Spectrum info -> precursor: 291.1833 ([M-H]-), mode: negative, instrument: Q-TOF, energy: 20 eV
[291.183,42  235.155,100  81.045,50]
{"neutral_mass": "292.1899", "formula": "C15H24N4O2", "fragments": "235.155 C12H19N4O-; 81.045 C4H5N2-", "smiles": "CCC(=O)N1CCCCC1C(=O)NCCn1cc(C)cn1"}
